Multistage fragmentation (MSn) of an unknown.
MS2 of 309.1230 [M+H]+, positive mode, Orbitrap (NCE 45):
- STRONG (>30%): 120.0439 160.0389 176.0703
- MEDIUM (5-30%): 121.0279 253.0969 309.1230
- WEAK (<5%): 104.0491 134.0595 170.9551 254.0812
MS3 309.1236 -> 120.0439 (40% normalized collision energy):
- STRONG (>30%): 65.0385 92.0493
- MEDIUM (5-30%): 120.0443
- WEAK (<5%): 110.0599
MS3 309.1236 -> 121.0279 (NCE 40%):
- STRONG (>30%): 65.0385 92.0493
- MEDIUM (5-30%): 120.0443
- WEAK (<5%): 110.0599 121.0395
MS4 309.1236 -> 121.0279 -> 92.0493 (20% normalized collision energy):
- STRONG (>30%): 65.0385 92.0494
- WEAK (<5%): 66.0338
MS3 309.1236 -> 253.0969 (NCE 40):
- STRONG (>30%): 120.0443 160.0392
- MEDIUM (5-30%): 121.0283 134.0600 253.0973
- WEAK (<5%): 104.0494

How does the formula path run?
C18H17N2O3+ -(C11H11NO2)-> C7H6NO+
C18H17N2O3+ -(C3H4O)-> C15H13N2O2+
{"formula": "C18H16N2O3", "smiles": "CCC(=O)Nc1ccc(-c2nc3c(C)cccc3c(=O)o2)cc1"}
